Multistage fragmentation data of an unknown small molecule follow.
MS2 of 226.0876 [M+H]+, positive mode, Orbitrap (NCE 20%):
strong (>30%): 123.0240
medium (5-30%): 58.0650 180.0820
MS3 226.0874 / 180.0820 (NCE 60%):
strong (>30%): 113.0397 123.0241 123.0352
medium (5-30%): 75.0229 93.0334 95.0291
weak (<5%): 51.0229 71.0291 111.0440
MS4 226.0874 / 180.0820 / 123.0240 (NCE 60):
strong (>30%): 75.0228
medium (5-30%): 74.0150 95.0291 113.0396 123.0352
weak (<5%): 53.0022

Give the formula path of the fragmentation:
C11H13FNO3+, minus CH2O2 gives C10H11FNO+, minus C3H7N gives C7H4FO+
1. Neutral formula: C11H12FNO3
2. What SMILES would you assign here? CC(C)(NC(=O)c1ccc(F)cc1)C(=O)O
